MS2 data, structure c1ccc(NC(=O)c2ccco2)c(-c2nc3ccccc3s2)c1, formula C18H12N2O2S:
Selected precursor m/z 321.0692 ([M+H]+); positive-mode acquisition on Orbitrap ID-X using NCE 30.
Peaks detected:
strong (>30%): 95.0126 303.0589
medium (5-30%): 253.0432 321.0695
weak (<5%): 193.0180
